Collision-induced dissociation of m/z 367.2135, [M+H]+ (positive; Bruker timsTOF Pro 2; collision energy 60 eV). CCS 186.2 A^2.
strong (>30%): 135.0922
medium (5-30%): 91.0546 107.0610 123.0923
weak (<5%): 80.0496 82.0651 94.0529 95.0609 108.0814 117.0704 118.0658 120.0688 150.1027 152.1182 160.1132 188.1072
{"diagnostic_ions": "91.0546 = benzyl/tropylium", "formula": "C21H26N4O2", "smiles": "O=C(NCc1cnc2n1CCCC2)C(c1ccccc1)N1CCCCC1=O", "name": "N-({5H,6H,7H,8H-imidazo[1,2-a]pyridin-3-yl}methyl)-2-(2-oxopiperidin-1-yl)-2-phenylacetamide"}
